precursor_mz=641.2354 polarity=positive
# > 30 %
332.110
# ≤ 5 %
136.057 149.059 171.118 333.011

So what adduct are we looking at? [2M+Na]+. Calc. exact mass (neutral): 309.1226. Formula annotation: C16H15N5O2. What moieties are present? amide, methoxy, benzene ring, pyridine. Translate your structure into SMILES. COc1cccc(CC(=O)Nc2nnc(-c3ccccn3)[nH]2)c1. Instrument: Bruker timsTOF Pro 2. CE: 20/40/60 eV combined. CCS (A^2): 258.2.
